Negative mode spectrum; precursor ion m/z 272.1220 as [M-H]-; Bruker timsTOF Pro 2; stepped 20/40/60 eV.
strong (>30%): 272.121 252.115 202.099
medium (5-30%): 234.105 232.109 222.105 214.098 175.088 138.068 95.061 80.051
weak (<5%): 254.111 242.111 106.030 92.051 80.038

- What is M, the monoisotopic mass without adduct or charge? 273.1289
- What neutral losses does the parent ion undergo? FH (hydrogen fluoride) to 252.115
- Assigned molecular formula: C12H17F2N3O2
- functional_groups: amide, alcohol, piperidine, pyrazole
- Candidate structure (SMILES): C1C(CO)C(F)(F)CCN1C(=O)c1cc(CC)n[nH]1
